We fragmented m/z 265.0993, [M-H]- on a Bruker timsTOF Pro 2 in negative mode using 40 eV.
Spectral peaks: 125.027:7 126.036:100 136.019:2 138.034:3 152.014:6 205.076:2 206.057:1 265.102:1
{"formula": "C13H15FN2O3", "smiles": "CC(=O)N1CCC(C(=O)Nc2cccc(F)c2O)C1", "name": "1-acetyl-N-(3-fluoro-2-hydroxyphenyl)pyrrolidine-3-carboxamide"}
